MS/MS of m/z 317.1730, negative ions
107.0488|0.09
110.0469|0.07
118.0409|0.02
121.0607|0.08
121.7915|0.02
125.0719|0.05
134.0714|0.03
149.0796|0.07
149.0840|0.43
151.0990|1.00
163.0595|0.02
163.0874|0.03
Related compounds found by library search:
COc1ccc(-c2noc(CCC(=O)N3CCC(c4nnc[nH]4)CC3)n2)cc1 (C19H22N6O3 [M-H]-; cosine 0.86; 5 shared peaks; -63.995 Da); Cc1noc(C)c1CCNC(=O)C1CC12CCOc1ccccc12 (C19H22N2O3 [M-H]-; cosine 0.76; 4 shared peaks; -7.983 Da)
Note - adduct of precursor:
[M-H]-
Formula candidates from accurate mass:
C15H22N6O2 (-0.5 ppm), C15H30N2OS2 (+1.0 ppm), C17H25F3O2 (-1.2 ppm), C20H24F2O (+2.4 ppm), C15H27FN2O2S (+8.0 ppm); 23 CHNOPSFCl formulas within 10 ppm
Elemental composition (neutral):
C15H22N6O2
Key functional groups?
amide, piperidine, pyrazole
Which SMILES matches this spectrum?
Cc1nn(C)c(C)c1OCC(=O)N1CCCCC1c1nc[nH]n1
Instrument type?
Bruker timsTOF Pro 2
CE:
40 eV
Collision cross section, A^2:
194.2
